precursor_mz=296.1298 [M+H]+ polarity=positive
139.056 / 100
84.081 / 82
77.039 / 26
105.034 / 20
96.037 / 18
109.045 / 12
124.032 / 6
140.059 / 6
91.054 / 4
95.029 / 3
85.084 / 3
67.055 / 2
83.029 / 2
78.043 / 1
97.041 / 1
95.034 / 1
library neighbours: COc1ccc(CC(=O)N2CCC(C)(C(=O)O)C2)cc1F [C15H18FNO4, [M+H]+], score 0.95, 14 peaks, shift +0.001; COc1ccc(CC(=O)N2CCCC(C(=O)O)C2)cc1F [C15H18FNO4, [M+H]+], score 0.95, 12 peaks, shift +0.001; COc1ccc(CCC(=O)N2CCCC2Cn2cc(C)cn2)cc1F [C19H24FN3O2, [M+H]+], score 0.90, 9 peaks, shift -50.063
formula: C15H18FNO4
smiles: COc1ccc(CC(=O)NC2(C(=O)O)CCCC2)cc1F
instrument: Bruker timsTOF Pro 2
collision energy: 60 eV
ccs: 164.3
